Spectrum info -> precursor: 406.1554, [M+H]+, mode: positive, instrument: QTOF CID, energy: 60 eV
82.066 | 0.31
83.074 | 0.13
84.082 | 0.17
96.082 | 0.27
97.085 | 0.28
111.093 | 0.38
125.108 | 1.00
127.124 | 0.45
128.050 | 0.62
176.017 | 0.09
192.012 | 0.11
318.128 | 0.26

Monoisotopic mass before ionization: 405.1471
What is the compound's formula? C18H23N5O4S
Label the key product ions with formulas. 318.128 C16H20N3O2S+; 128.050 C9H6N+; 127.124 C7H15N2+; 125.108 C7H13N2+; 111.093 C6H11N2+; 96.082 C6H10N+; 84.082 C5H10N+; 82.066 C5H8N+
Connectivity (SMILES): CC(C(=O)NC(N)=O)N1CCCN(S(=O)(=O)c2cccc3cnccc23)CC1
